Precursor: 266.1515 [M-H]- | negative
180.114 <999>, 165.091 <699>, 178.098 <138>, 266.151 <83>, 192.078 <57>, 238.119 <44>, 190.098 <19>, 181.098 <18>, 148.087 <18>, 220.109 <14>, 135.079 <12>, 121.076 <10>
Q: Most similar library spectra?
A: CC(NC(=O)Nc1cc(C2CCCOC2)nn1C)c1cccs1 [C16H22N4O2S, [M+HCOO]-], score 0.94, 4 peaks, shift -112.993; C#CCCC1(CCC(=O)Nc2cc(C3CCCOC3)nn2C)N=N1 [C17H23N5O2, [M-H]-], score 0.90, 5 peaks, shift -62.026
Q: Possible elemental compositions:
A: C13H21N3O3 (+1.8 ppm), C10H22FN3O4 (-2.5 ppm), C8H22ClN7O (+5.0 ppm), C12H26ClNO3 (-5.0 ppm), C7H22N7O2P (+5.7 ppm); 10 CHNOPSFCl formulas within 10 ppm
Q: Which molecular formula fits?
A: C13H21N3O3
Q: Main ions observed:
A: 238.119 C11H16N3O3-, 192.078 C9H10N3O2-, 180.114 C9H14N3O-, 178.098 C9H12N3O-
Q: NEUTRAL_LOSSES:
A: C2H4 (ethylene) to 238.119
Q: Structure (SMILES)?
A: O1CCCC(c2cc(NC(=O)COCC)n(C)n2)C1
Q: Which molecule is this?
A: 2-ethoxy-N-[1-methyl-3-(oxan-3-yl)-1H-pyrazol-5-yl]acetamide
Q: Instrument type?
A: Bruker timsTOF Pro 2
Q: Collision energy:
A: 40 eV
Q: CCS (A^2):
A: 171.9
